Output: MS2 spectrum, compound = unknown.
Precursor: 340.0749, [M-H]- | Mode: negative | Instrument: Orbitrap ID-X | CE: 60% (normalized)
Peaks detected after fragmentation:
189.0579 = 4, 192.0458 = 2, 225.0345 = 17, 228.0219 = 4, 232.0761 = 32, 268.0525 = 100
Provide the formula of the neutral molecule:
C19H16ClNO3
Compound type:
Organoheterocyclic compounds > Indoles and derivatives > Indolecarboxylic acids and derivatives
SMILES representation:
O=C(O)c1c[nH]c2cc(Cl)c(-c3ccc(C4(O)CCC4)cc3)cc12
